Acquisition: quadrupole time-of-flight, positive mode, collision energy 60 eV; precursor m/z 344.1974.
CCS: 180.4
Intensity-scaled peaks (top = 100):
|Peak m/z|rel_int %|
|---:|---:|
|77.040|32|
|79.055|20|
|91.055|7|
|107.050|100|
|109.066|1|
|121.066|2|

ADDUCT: [M+H]+
CANDIDATE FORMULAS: C19H25N3O3 (+1.5 ppm), C17H27F2N3S (+2.2 ppm), C19H25F4N (-6.4 ppm), C19H28ClF2N (+6.7 ppm), C12H30FN5OS2 (+7.4 ppm); 39 CHNOPSFCl formulas within 10 ppm
FORMULA: C19H25N3O3
SMILES: Cc1nnc(C23COCC2CN(Cc2ccccc2OC(C)C)C3)o1
